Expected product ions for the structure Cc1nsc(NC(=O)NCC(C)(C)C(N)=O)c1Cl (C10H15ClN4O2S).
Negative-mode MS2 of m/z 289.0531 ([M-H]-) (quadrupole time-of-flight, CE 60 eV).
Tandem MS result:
[69.976, 66.2];[95.978, 8.4];[111.004, 3.1];[146.978, 100.0] (C4H4ClN2S-)
